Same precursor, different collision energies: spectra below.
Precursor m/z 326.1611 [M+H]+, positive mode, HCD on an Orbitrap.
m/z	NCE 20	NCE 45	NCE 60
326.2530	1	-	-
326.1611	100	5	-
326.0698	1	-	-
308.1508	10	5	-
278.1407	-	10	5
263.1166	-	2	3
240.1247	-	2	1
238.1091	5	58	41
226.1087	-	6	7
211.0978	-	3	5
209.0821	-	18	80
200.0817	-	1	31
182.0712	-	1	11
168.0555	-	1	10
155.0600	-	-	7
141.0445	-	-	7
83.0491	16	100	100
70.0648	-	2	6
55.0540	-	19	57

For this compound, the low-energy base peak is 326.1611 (C17H20N5O2+) and the high-energy base peak is 83.0491 (C5H7O+).
What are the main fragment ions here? 308.1508 C17H18N5O+; 278.1407 C16H16N5+; 238.1091 C13H12N5+; 209.0821 C12H9N4+; 83.0491 C5H7O+; 55.0540 C4H7+. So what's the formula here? C17H19N5O2. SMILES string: Cc1nc(NCC2(O)CCOC2)c2cnn(-c3ccccc3)c2n1.
